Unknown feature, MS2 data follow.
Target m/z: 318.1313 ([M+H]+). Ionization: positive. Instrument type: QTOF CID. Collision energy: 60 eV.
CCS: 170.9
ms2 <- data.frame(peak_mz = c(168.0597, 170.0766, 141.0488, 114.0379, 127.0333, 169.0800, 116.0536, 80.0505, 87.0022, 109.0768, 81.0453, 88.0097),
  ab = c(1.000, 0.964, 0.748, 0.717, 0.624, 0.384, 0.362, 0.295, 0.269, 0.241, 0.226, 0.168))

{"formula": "C13H23N3O2S2", "name": "1-(3-tert-butyl-1,2,4-thiadiazol-5-yl)-4-(ethanesulfonyl)piperidine", "smiles": "CCS(=O)(=O)C1CCN(c2nc(C(C)(C)C)ns2)CC1"}
